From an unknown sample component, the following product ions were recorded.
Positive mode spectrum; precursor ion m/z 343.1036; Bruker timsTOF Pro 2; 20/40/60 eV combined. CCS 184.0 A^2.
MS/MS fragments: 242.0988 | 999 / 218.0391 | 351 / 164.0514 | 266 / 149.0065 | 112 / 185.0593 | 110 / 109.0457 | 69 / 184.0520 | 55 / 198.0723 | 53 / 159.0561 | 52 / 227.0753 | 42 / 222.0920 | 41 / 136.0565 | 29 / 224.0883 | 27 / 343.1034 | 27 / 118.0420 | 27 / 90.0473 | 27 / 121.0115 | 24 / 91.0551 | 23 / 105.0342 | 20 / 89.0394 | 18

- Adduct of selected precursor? [M+H]+
- Formula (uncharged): C17H15FN4OS
- Groups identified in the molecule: amide; thioether; benzene ring; aryl fluoride
- Proper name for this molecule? N-(4-fluoro-3-methylphenyl)-2-[(4H-1,2,4-triazol-3-ylsulfanyl)methyl]benzamide
- Resolved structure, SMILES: Cc1cc(NC(=O)c2ccccc2CSc2nnc[nH]2)ccc1F
